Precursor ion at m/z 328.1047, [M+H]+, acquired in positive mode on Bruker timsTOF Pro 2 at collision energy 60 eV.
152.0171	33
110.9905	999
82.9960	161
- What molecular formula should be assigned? C15H21NO3S2
- Which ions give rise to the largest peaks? 152.0171 C7H6NOS+, 110.9905 C5H3OS+, 82.9960 C4H3S+
- RDBE: 6
- What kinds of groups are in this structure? amide; sulfone; thiophene
- Proposed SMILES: O=C(c1ccsc1)N(C1CCCCC1)C1CCS(=O)(=O)C1
- Name: N-cyclohexyl-N-(1,1-dioxo-1lambda6-thiolan-3-yl)thiophene-3-carboxamide
